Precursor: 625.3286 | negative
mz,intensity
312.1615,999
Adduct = [2M-H]-
Formula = C19H23NO3
Fragments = 312.1615 C19H22NO3-
Instrument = Bruker timsTOF Pro 2
Collision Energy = 20 eV
Ccs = 248.0
